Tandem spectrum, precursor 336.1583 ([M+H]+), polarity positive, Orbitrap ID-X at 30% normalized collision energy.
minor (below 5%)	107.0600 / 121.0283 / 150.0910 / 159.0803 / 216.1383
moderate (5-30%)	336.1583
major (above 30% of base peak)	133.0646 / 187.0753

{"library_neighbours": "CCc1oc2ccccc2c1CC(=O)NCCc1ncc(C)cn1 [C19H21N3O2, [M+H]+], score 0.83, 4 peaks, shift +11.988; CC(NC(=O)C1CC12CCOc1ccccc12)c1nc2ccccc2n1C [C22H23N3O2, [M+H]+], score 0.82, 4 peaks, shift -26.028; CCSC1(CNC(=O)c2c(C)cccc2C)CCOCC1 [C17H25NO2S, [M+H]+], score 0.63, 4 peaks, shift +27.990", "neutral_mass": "335.1521", "formula": "C21H21NO3", "smiles": "Cc1ccc(C)c(C(=O)N2CCC3(CC(=O)c4ccccc4O3)C2)c1"}
